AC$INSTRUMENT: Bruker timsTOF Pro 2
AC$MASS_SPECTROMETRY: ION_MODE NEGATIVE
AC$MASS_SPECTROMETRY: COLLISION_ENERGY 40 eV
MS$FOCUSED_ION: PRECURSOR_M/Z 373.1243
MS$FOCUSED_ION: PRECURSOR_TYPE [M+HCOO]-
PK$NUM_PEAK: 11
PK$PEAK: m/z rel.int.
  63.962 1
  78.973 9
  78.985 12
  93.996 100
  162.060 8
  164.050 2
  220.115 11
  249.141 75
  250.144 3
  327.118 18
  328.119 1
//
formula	C15H21FN2O3S
groups	amide, sulfonamide, benzene ring, piperidine, aryl fluoride
smiles	Cc1ccc(CNC(=O)C2CCN(S(C)(=O)=O)CC2)cc1F
name	N-[(3-fluoro-4-methylphenyl)methyl]-1-methanesulfonylpiperidine-4-carboxamide
